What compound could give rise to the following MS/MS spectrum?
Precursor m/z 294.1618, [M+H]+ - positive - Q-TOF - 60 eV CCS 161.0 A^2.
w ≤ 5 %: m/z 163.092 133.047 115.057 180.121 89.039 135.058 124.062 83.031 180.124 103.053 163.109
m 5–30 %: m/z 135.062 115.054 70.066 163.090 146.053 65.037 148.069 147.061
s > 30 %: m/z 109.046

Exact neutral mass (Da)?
293.1540
Precursor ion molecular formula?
C15H21FN3O2+
Main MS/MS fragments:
146.053 C10H7F+; 135.062 C9H8F+; 115.054 C9H7+; 109.046 C7H6F+; 70.066 C4H8N+
Ion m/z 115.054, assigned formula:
C9H7+
Seeing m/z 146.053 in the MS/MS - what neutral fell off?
C5H14N3O2
Any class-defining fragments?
109.046 = fluorobenzyl, 70.066 = pyrrolinium (proline/pyrrolidine immonium)
Molecular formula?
C15H20FN3O2
How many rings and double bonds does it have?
7
Please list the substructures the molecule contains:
amide; urea; benzene ring; pyrrolidine; aryl fluoride
Top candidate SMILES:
c1ccc(F)cc1CC1CCCN1C(=O)CNC(=O)NC
